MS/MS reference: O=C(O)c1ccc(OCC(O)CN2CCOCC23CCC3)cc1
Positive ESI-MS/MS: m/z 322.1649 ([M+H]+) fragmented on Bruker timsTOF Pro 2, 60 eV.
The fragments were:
strong (>30%): 121.029 [C7H5O2+] 77.039 [C6H5+] 105.070 [C8H9+] 79.054 [C6H7+] 65.039 [C5H5+] 103.054 [C8H7+]
medium (5-30%): 93.034 [C6H5O+] 151.039 [C8H7O3+]
CCS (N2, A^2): 178.4
